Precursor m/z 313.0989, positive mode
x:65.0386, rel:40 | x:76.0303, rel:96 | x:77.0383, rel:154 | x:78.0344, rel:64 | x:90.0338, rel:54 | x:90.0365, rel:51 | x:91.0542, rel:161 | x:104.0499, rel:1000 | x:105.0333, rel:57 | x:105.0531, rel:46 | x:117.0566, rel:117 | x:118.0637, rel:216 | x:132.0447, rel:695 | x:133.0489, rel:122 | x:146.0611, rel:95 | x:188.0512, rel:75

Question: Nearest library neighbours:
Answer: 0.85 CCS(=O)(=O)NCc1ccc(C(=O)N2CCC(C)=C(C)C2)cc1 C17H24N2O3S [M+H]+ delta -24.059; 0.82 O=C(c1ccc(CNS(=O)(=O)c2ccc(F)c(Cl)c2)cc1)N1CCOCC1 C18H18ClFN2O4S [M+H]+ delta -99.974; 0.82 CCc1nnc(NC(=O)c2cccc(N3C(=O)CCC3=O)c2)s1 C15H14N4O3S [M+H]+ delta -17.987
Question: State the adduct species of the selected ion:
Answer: [M+H-CH3OH]+
Question: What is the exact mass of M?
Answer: 344.1172
Question: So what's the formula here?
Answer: C18H17FN2O4
Question: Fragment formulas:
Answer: 132.0447 C8H6NO+; 118.0637 C8H8N+; 105.0333 C7H5O+; 104.0499 C7H6N+; 90.0338 C6H4N+; 77.0383 C6H5+; 76.0303 C6H4+
Question: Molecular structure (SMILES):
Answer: COC(=O)CCC(=O)Nc1cccc(C(=O)Nc2cccc(F)c2)c1
Question: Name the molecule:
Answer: methyl 3-({3-[(3-fluorophenyl)carbamoyl]phenyl}carbamoyl)propanoate
Question: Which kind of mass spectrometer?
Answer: Bruker timsTOF Pro 2
Question: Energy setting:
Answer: 60 eV
Question: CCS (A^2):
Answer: 182.3
